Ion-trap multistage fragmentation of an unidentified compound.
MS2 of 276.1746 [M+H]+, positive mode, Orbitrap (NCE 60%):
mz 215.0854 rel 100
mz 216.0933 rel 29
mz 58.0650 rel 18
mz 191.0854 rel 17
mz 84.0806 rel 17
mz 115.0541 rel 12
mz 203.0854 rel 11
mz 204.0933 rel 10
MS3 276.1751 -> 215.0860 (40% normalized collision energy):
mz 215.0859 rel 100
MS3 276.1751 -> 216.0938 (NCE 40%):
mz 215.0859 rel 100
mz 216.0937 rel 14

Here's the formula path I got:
C20H22N+ -(C3H11N)-> C17H11+
C20H22N+ -(C3H10N)-> C17H12+
1. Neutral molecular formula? C20H21N
2. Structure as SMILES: C1(=CCCN(C)C)c2ccccc2C=Cc2ccccc21
3. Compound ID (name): cyclobenzaprine
